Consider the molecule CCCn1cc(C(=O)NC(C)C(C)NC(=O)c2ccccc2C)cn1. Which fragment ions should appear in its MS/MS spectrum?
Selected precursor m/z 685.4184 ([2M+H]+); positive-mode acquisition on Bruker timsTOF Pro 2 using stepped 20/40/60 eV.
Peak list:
Strong (above 30% of base peak): [207.1607 [C11H19N4+] 343.2134 [C19H27N4O2+]]
Medium (5-30%): [119.0493 [C8H7O+] 137.0713 [C7H9N2O+] 189.1390 [C12H17N2+] 190.1226 [C12H16NO+] 208.1447 [C11H18N3O+]]
Weak (below 5%): [91.0546 [C7H7+] 325.2038 [C19H25N4O+]]
CCS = 264.3
